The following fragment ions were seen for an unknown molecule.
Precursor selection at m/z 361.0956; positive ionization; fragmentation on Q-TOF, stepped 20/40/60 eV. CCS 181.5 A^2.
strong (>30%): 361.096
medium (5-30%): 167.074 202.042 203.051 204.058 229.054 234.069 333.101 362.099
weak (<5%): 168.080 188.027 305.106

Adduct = [M+H]+
Precursor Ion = C18H18ClN2O4+
Fragments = 333.101 C17H18ClN2O3+, 229.054 C13H10ClN2+, 204.058 C12H11ClN+, 202.042 C12H9ClN+, 167.074 C12H9N+
Formula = C18H17ClN2O4
Rdbe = 11
Smiles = O=C(O)C1CN(C(=O)c2cc(C3CC3)nc3ccc(Cl)cc23)CCO1
